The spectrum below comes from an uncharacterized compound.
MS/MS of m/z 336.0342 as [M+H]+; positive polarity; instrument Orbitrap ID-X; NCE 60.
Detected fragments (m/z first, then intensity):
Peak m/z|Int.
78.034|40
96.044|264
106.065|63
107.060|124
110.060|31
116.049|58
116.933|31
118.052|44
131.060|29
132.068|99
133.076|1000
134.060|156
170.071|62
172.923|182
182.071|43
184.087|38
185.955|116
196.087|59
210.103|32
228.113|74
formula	C14H14BrN3O2
smiles	CN(C(=O)c1ccc(Br)o1)C1CN(c2ccccn2)C1
